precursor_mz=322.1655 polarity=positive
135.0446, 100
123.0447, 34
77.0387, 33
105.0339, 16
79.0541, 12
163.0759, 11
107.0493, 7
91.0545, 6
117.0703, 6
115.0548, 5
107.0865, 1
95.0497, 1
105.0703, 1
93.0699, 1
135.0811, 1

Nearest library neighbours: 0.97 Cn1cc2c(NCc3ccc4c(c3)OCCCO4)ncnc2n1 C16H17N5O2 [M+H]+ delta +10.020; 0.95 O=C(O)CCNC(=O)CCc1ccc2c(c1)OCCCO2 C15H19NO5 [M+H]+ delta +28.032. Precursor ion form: [M+H]+. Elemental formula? C17H23NO5. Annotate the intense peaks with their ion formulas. 163.0759 C10H11O2+; 135.0446 C8H7O2+; 123.0447 C7H7O2+; 107.0493 C7H7O+; 105.0339 C7H5O+; 91.0545 C7H7+; 79.0541 C6H7+; 77.0387 C6H5+. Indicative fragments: 107.0493 = hydroxybenzyl; 91.0545 = benzyl/tropylium; 77.0387 = phenyl. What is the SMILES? CC(C)(CC(=O)O)CC(=O)NCc1ccc2c(c1)OCCCO2. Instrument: Bruker timsTOF Pro 2. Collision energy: 60 eV. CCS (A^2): 180.1.
